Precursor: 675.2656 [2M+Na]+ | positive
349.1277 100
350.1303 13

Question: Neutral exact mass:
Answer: 326.1379
Question: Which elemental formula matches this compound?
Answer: C17H18N4O3
Question: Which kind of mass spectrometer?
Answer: Bruker timsTOF Pro 2
Question: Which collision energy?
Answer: 20 eV
Question: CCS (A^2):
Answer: 263.2
